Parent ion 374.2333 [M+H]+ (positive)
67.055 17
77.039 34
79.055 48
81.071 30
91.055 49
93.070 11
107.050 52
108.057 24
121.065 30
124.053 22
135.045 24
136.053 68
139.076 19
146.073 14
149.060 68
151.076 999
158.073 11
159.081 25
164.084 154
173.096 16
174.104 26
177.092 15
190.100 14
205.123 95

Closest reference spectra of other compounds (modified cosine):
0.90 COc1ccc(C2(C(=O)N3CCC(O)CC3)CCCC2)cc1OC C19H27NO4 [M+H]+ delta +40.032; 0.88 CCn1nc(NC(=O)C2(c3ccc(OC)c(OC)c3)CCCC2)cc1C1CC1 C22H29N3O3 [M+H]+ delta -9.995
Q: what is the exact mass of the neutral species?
373.2253
Formulas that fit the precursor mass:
C22H31NO4 (+1.9 ppm), C12H32FN7O3S (-3.0 ppm), C12H29F2N7O4 (+3.0 ppm), C14H32FN3O7 (+9.6 ppm), C19H33ClFN3O (-9.6 ppm); 31 CHNOPSFCl formulas within 10 ppm
Neutral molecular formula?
C22H31NO4
Report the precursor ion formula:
C22H32NO4+
Elucidated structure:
COc1ccc(C2(C(=O)NC3CCOC4(CCC4)C3)CCCC2)cc1OC
Instrument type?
Bruker timsTOF Pro 2
CE:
60 eV
CCS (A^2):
194.4
